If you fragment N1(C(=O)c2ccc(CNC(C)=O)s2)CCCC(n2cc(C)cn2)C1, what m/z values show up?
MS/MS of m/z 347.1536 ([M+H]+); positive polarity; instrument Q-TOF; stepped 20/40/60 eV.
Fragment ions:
{78.0354[95][C5H4N+]  112.0223[535][C5H6NS+]  125.0065[75][C6H5OS+]  182.0277[1000][C8H8NO2S+]  192.1140[158][C10H14N3O+]  265.1014[212][C13H17N2O2S+]  288.1174[140][C15H18N3OS+]  347.1542[607][C17H23N4O2S+]}
CCS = 185.6
